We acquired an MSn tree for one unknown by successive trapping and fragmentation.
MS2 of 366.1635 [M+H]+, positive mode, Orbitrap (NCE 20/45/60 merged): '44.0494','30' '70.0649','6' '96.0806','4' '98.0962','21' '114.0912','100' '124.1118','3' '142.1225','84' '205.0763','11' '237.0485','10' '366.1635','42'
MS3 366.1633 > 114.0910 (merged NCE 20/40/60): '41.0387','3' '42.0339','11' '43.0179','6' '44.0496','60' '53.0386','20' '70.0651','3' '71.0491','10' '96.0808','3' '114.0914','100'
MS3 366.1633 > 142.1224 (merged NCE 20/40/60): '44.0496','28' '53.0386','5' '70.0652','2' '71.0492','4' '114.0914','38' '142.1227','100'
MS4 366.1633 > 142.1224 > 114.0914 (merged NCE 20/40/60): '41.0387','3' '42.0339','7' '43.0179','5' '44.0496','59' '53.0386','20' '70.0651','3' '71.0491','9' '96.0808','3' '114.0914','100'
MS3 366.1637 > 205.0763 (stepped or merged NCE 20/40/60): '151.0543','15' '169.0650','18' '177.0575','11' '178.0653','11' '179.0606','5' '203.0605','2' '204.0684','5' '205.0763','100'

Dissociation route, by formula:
C21H24N3OS+ -(C15H12N2S)-> C6H12NO+
C21H24N3OS+ -(C13H8N2S)-> C8H16NO+ -(C2H4)-> C6H12NO+
C21H24N3OS+ -(C7H15NOS)-> C14H9N2+
Question: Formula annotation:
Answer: C21H23N3OS
Question: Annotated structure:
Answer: c1(C#N)ccc2c(c1)N(CCCN1CCC(O)CC1)c1ccccc1S2
Question: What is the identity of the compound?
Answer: periciazine
